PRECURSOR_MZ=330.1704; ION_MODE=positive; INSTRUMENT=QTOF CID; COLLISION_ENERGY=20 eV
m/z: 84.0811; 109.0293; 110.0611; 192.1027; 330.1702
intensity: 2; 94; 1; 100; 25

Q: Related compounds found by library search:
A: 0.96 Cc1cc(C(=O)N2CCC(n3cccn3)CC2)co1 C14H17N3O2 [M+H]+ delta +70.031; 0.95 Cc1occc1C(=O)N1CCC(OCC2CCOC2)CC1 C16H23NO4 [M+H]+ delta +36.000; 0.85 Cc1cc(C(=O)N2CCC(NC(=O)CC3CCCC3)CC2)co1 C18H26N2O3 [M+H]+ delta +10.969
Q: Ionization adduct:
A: [M+H]+
Q: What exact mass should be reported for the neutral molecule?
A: 329.1627
Q: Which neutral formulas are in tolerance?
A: C19H23NO4 (+1.3 ppm), C14H26F3NO2S (-1.6 ppm), C9H24FN7O3S (-4.3 ppm), C17H28FNS2 (-4.9 ppm), C17H22F3NO2 (+8.7 ppm); 36 CHNOPSFCl formulas within 10 ppm
Q: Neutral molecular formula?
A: C19H23NO4
Q: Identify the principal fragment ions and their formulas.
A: 192.1027 C11H14NO2+; 109.0293 C6H5O2+
Q: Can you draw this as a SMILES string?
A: c1cccc(OC2CCN(C(=O)c3ccoc3C)CC2)c1OCC
Q: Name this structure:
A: 4-(2-ethoxyphenoxy)-1-(2-methylfuran-3-carbonyl)piperidine
